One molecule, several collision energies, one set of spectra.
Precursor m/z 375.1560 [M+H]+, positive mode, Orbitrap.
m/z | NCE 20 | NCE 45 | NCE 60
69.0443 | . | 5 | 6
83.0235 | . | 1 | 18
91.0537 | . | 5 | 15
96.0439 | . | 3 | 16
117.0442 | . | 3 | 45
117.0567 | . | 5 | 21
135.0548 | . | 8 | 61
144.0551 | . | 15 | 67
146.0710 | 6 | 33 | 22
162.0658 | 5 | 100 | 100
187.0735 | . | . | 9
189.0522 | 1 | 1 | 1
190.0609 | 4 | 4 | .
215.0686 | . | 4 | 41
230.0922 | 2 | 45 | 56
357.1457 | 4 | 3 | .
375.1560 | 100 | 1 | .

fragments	230.0922 C12H12N3O2+; 146.0710 C8H8N3+; 144.0551 C8H6N3+; 91.0537 C7H7+
formula	C20H18N6O2
smiles	n1c(C(=O)Nc2cc(-c3cccc(OC)c3)nn2C)cccc1-n1cccn1
